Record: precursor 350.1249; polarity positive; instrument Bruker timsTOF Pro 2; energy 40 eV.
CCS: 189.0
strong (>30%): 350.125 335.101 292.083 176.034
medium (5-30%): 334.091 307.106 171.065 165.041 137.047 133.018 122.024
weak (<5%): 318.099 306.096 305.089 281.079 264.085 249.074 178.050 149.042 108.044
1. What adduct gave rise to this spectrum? [M+H]+
2. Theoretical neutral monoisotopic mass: 349.1175
3. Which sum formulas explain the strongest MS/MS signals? 335.101 C17H13N5O3+; 292.083 C15H10N5O2+; 176.034 C9H6NO3+
4. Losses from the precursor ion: CH3 (a methyl radical) to 335.101
5. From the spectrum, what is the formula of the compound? C18H15N5O3
6. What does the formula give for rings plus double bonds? 14
7. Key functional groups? methoxy; benzene ring; pyrimidine
8. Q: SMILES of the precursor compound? COc1cc(OC)c2ncnc(Oc3ccc(-n4cncn4)cc3)c2c1
9. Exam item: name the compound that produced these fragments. 6,8-dimethoxy-4-[4-(1H-1,2,4-triazol-1-yl)phenoxy]quinazoline
